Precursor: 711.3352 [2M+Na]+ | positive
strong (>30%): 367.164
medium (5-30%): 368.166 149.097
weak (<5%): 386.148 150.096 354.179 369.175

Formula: C19H24N2O4
Precursor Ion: C38H48N4NaO8+
Fragments: 367.164 C19H24N2NaO4+, 149.097 C10H13O+
Groups: amide, methoxy, benzene ring, furan
Smiles: COc1c(C)cc(CN(C)C(=O)C(C)NC(=O)c2ccoc2)cc1C
Name: 2-[(furan-3-yl)formamido]-N-[(4-methoxy-3,5-dimethylphenyl)methyl]-N-methylpropanamide
Instrument: Bruker timsTOF Pro 2
Collision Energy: 40 eV
Ccs: 260.6
